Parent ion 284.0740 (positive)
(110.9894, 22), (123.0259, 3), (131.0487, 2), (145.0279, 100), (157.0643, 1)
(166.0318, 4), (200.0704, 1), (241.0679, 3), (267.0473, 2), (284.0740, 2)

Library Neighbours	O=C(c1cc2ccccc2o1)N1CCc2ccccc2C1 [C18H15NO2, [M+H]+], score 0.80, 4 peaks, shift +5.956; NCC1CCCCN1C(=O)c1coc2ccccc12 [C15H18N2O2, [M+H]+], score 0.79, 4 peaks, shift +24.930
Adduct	[M+H-H2O]+
Neutral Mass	301.0773
Candidate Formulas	C16H15NO3S (+0.1 ppm), C10H14F3NO6 (-0.1 ppm), C11H18F3NOS2 (-3.0 ppm), C11H10F3N5O2 (-4.6 ppm); 24 CHNOPSFCl formulas within 5 ppm
Formula	C16H15NO3S
Fragments	166.0318 C8H8NOS+; 145.0279 C9H5O2+; 110.9894 C5H3OS+
Rdbe	10
Smiles	CC(O)(CNC(=O)c1cc2ccccc2o1)c1cccs1
Instrument	Orbitrap ID-X
Collision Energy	NCE 30%
